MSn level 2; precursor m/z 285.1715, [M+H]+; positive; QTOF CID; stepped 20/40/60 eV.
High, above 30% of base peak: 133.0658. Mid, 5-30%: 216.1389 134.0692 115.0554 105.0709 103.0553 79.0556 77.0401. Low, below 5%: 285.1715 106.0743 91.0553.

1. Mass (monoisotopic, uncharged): 284.1637
2. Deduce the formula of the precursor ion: C16H21N4O+
3. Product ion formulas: 133.0658 C9H9O+; 105.0709 C8H9+; 103.0553 C8H7+; 79.0556 C6H7+; 77.0401 C6H5+
4. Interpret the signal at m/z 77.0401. C6H5+
5. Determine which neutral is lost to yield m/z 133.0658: C7H12N4
6. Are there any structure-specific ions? 91.0553 = benzyl/tropylium, 77.0401 = phenyl
7. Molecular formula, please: C16H20N4O
8. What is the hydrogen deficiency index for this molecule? 9
9. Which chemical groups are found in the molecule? amide, benzene ring, piperidine
10. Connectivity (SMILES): CCc1ccccc1C(=O)N1CCC(n2ccnn2)CC1
